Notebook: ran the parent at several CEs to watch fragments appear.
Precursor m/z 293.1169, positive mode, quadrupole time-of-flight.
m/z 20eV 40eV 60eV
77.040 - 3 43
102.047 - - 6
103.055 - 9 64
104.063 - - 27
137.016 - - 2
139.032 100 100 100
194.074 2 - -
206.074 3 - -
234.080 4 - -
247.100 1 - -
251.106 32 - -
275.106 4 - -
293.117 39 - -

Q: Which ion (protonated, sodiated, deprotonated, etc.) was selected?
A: [M+H]+
Q: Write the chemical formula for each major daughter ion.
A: 251.106 C12H16ClN4+; 139.032 C8H8Cl+; 104.063 C8H8+; 103.055 C8H7+; 77.040 C6H5+
Q: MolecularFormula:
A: C14H17ClN4O
Q: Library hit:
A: N-(2-{1-[(4-chloro-3-methylphenyl)methyl]-1H-1,2,3-triazol-4-yl}ethyl)acetamide
Q: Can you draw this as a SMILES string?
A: CC(=O)NCCc1cn(Cc2ccc(Cl)c(C)c2)nn1
